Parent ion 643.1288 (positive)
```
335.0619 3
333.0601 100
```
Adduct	[2M+Na]+
Formula	C12H14ClF3N2O2
Precursor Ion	C24H28Cl2F6N4NaO4+
Instrument	Bruker timsTOF Pro 2
Collision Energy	20 eV
Ccs	232.2
